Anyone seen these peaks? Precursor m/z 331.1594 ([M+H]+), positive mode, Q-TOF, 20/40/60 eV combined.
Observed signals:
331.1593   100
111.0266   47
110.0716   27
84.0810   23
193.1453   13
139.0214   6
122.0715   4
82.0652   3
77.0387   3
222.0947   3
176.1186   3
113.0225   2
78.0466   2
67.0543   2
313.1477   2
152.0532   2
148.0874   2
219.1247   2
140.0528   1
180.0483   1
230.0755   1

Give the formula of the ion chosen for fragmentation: C17H23N4OS+. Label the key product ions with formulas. 193.1453 C10H17N4+; 139.0214 C7H7OS+; 122.0715 C6H8N3+; 111.0266 C6H7S+; 110.0716 C5H8N3+; 84.0810 C5H10N+; 82.0652 C5H8N+. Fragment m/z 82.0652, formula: C5H8N+. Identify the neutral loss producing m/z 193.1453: C7H6OS. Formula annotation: C17H22N4OS. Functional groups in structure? amide; aniline nitrogen; piperidine; thiophene. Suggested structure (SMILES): Cc1ccc(NC2CCN(C(=O)Cc3ccc(C)s3)CC2)nn1.
